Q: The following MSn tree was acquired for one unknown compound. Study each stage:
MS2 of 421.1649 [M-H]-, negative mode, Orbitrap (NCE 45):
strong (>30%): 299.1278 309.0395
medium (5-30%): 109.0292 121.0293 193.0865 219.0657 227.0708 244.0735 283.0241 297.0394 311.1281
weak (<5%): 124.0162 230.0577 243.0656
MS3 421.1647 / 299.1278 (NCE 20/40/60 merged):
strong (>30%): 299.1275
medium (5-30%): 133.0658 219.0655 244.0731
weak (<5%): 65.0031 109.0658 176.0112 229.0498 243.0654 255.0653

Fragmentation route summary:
C25H25O6-, minus C7H6O2 gives C18H19O4-
1. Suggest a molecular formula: C25H26O6
2. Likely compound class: Flavones
3. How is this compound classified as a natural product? Shikimates and Phenylpropanoids; Flavonoids; Flavones
4. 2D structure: CC(C)=CCc1c(-c2ccc(O)cc2O)oc2c(CC=C(C)C)c(O)cc(O)c2c1=O
5. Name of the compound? Mulberrin
6. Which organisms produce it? Morus alba, Artocarpus heterophyllus, Morus mongolica, Morus indica, among others
